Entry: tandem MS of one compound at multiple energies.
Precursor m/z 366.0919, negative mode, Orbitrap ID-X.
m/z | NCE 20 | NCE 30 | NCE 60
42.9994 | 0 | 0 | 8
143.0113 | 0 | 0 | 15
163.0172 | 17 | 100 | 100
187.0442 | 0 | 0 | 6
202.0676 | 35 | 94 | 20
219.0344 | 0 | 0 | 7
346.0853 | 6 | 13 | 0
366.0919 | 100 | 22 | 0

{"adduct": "[M-H]-", "fragments": "346.0853 C17H12BF3NO3-, 143.0113 C7H2F3-", "formula": "C17H14BF4NO3", "smiles": "c1(NC(=O)c2ccc(F)cc2C(F)(F)F)ccc2c(c1)B(O)OC2(C)C", "name": "Acoziborole"}
